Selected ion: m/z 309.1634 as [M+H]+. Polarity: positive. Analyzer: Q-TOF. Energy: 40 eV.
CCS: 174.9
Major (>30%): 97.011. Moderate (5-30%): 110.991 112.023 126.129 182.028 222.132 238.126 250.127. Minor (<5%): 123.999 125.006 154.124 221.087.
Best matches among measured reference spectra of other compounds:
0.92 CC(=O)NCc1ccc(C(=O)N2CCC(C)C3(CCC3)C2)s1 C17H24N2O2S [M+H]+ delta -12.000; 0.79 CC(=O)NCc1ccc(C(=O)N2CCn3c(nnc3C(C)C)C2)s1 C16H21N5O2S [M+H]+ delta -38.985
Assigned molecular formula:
C16H24N2O2S
Formula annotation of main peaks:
250.127 C14H20NOS+, 238.126 C13H20NOS+, 222.132 C13H20NS+, 182.028 C8H8NO2S+, 126.129 C8H16N+, 112.023 C5H6NS+, 110.991 C5H3OS+, 97.011 C5H5S+
Chemical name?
N-{[5-(3-ethyl-3-methylpiperidine-1-carbonyl)thiophen-2-yl]methyl}acetamide
Identify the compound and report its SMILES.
C1CCN(C(=O)c2ccc(CNC(C)=O)s2)CC1(C)CC
